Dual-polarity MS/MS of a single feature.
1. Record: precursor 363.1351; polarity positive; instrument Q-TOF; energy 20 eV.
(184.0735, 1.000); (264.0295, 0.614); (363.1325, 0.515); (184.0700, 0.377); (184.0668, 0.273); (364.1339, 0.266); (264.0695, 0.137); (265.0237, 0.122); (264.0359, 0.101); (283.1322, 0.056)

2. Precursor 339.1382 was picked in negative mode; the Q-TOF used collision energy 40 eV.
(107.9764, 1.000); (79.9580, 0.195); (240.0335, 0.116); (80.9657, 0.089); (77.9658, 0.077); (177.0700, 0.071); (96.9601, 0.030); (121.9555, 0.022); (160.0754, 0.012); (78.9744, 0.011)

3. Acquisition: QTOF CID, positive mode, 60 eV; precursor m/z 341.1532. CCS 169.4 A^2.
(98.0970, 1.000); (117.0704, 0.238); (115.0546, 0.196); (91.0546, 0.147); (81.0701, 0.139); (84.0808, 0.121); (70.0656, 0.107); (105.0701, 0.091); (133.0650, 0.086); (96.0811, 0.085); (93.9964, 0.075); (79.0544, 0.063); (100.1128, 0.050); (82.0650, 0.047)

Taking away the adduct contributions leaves 340.1459 from 363.1351 as [M+Na]+; 340.1455 from 339.1382 as [M-H]-; 340.1459 from 341.1532 as [M+H]+.
{"formula": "C16H24N2O4S", "fragments": "from the [M+H]+ precursor, 117.0704 C9H9+; 115.0546 C9H7+; 98.0970 C6H12N+; 91.0546 C7H7+; 81.0701 C6H9+", "smiles": "CC1CCCCN1S(=O)(=O)NCC(Cc1ccccc1)C(=O)O"}
